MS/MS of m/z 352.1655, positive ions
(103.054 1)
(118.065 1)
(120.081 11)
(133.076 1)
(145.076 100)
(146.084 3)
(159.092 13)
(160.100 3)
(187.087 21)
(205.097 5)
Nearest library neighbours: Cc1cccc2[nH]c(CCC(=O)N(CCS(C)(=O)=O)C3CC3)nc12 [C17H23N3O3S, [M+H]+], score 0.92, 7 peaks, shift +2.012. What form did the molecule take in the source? [M+H]+. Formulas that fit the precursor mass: C20H21N3O3 (-0.2 ppm), C8H21F4N9S (+1.6 ppm), C14H22N7O2P (+2.7 ppm), C15H30ClN3S2 (+3.6 ppm); 27 CHNOPSFCl formulas within 5 ppm. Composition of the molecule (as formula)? C20H21N3O3. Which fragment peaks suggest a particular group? 120.081 = phenylalanine immonium. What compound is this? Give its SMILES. C(c1ccccc1)C(NC(=O)CCc1ccc2c(c1)ncn2C)C(=O)O. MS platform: Orbitrap ID-X. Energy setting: 60% (normalized).
